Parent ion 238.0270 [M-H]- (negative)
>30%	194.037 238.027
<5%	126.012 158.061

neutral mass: 239.0349
candidate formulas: C9H6FN3O4 (+0.2 ppm), C5H11ClN5O2P (+1.6 ppm), C11H10ClNO3 (-2.7 ppm), C5H10F4NO3P (+3.5 ppm), C12H5N3O3 (+5.0 ppm); 10 CHNOPSFCl formulas within 5 ppm
formula: C11H10ClNO3
precursor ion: C11H9ClNO3-
fragments: 194.037 C10H9ClNO-; 158.061 C10H8NO-
smiles: O=C(O)c1ccc(NC(=O)C2CC2)cc1Cl
instrument: Orbitrap ID-X
collision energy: 20% (normalized)
